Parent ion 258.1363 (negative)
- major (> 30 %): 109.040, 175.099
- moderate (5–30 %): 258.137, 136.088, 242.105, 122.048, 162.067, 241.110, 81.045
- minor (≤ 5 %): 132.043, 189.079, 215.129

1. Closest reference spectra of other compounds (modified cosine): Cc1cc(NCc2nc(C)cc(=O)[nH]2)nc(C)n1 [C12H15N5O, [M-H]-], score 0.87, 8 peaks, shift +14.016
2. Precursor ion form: [M-H]-
3. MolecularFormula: C13H17N5O
4. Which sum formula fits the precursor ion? C13H16N5O-
5. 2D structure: Cc1cc(=O)[nH]c(CNc2ccnc(C(C)C)n2)n1
6. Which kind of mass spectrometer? Bruker timsTOF Pro 2
7. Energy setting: 40 eV
8. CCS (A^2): 171.2
